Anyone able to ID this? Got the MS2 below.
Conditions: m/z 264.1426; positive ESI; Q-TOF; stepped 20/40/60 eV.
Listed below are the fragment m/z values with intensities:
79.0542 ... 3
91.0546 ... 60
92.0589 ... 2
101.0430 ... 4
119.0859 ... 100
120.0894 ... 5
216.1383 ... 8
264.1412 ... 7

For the [M+H-H2O]+ case the neutral comes to 264.1426 + 17.0033 = 281.1459 Da.
Note: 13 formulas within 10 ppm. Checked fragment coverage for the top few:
C12H24FNO3S -0.7 ppm, 8%
C10H18F3N5O -1.6 ppm, 89%
C15H23NO2S +3.3 ppm, 96%
C12H21F2NO4 +7.2 ppm, 6%
C8H20FN7OS +8.8 ppm, 96%
Candidate C15H23NO2S preferred (+3.3 ppm, RDBE 5); candidates such as C8H20FN7OS achieve the same coverage only with more heteroatom kinds.
Given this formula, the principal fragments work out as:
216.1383 C14H18NO+, loss of methanethiol (CH4S)
119.0859 C9H11+, loss of C6H11NOS
101.0430 C5H9S+, loss of C10H13NO
The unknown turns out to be N-[2-hydroxy-2-methyl-3-(methylsulfanyl)propyl]-2-methyl-2-phenylpropanamide; its formula is C15H23NO2S and its SMILES is CSCC(C)(O)CNC(=O)C(C)(C)c1ccccc1.
